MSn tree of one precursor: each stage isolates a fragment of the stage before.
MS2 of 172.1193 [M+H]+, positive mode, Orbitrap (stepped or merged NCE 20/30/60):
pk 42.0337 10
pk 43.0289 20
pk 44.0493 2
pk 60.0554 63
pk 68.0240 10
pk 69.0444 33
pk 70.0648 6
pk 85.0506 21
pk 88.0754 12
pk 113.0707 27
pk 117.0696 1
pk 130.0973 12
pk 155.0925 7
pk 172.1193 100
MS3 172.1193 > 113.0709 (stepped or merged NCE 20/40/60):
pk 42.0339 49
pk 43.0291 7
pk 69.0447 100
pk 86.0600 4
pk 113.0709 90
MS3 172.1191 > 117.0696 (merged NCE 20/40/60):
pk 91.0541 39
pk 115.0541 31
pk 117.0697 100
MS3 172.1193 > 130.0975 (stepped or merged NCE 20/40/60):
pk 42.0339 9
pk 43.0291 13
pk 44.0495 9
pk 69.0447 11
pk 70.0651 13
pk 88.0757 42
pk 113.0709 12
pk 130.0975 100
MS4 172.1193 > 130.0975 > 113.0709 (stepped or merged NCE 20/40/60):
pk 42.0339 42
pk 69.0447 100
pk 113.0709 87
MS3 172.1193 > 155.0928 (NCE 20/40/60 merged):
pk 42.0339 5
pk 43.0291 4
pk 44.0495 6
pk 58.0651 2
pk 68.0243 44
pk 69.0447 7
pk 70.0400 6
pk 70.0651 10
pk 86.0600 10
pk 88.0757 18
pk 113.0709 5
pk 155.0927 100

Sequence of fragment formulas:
C6H14N5O+ -(CH5N3)-> C5H9N2O+
C6H14N5O+ -(CH2N2)-> C5H12N3O+ -(H3N)-> C5H9N2O+
C6H14N5O+ -(H3N)-> C6H11N4O+
1. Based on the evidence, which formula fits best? C6H13N5O
2. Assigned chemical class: Guanidines
3. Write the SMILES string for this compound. N=C(N=C(N)N)N1CCOCC1
